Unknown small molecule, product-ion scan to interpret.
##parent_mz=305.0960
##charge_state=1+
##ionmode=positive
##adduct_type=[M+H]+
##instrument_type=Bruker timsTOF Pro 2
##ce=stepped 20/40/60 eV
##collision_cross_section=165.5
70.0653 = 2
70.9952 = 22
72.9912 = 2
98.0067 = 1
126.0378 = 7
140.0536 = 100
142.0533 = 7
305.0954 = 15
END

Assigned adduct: [M+H]+. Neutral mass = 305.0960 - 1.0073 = 304.0887 Da.
Mass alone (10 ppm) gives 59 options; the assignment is C15H16N2O3S, error +1.8 ppm, RDBE 9.
Given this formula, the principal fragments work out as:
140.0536 C7H10NS+, loss of C8H7NO3
126.0378 C6H8NS+, loss of C9H9NO3
Suggested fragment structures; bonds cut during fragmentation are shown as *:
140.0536 *Cc1csc(C(C)C)n1
126.0378 *c1csc(C(C)C)n1
Compound: CC(C)c1nc(COc2cccc3c2NC(=O)CO3)cs1; Formula: C15H16N2O3S
